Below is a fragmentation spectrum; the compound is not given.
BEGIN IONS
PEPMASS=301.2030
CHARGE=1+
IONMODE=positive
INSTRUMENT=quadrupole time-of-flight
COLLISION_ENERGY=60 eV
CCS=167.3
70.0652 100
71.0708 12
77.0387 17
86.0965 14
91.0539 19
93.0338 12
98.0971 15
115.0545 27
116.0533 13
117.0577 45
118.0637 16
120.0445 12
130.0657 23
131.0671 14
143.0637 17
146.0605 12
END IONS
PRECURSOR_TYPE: [M+H]+
Anyone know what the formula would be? C17H24N4O
What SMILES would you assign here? COc1ccccc1-n1nccc1CNCC1(N(C)C)CC1
